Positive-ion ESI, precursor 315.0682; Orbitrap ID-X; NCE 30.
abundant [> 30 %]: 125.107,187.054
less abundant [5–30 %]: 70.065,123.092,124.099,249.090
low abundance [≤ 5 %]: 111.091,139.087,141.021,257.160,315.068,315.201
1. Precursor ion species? [M+H]+
2. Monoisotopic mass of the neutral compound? 314.0604
3. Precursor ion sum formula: C12H16ClN4O2S+
4. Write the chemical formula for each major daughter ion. 187.054 C7H11N2O2S+, 125.107 C7H13N2+, 123.092 C7H11N2+
5. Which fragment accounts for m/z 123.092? C7H11N2+
6. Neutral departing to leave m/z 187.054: C5H5ClN2
7. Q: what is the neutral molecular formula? C12H15ClN4O2S
8. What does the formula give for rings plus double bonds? 7
9. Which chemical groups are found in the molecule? aniline nitrogen, sulfonamide, pyridine, pyrazole, aryl chloride
10. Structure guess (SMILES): CCn1nc(C)c(S(=O)(=O)Nc2ncccc2Cl)c1C
